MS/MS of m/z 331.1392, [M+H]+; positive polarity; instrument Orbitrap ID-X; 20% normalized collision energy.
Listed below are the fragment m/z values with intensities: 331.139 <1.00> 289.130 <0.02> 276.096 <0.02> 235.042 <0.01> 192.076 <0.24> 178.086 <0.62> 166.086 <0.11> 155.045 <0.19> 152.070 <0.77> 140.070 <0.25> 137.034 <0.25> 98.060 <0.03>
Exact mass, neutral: 330.1328
Composition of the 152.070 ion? C8H10NO2+
Name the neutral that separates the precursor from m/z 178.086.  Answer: C6H7N3O2
Deduce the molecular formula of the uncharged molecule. C16H18N4O4
Calc. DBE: 10
Which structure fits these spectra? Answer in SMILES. Cc1cc(OC2CN(C(=O)c3ccc(=O)n(C)n3)C2)cc(=O)n1C
